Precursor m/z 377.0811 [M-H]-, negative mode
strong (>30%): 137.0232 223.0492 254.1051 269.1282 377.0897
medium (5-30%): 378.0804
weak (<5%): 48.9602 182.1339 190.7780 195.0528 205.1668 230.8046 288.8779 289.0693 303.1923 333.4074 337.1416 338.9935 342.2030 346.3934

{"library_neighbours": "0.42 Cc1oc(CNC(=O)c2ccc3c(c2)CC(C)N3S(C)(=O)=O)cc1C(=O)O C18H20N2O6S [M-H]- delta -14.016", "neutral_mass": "378.0886", "formula": "C17H18N2O6S", "fragments": "269.1282 C16H17N2O2-, 223.0492 C13H7N2O2-, 137.0232 C7H5O3-", "rdbe": "10", "smiles": "Cc1oc(CNC(=O)c2cccc(N3CCCS3(=O)=O)c2)cc1C(=O)O", "instrument": "Bruker timsTOF Pro 2", "collision_energy": "stepped 20/40/60 eV", "ccs": "207.2"}
